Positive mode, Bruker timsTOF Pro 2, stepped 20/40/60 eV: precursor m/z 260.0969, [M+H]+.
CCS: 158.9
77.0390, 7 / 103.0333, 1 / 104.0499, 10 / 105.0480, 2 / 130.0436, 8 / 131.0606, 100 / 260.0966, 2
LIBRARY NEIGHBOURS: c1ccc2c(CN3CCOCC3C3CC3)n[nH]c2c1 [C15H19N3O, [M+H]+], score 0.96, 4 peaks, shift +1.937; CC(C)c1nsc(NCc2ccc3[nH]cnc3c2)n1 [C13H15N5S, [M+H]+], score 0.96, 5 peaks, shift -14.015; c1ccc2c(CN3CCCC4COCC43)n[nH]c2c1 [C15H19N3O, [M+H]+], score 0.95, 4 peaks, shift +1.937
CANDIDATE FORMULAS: C7H16F2N3O3P (-0.4 ppm), C12H13N5S (+1.8 ppm), C14H14ClN3 (+7.7 ppm), C7H19FN3O2PS (-9.0 ppm); 22 CHNOPSFCl formulas within 10 ppm
FORMULA: C12H13N5S
FRAGMENTS: 131.0606 C8H7N2+; 130.0436 C4H8N3S+; 77.0390 C6H5+
DIAGNOSTIC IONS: 77.0390 = phenyl
GROUPS: benzene ring; imidazole
SMILES: CCc1nsc(NCc2ccc3[nH]cnc3c2)n1
NAME: N-[(1H-1,3-benzodiazol-5-yl)methyl]-3-ethyl-1,2,4-thiadiazol-5-amine
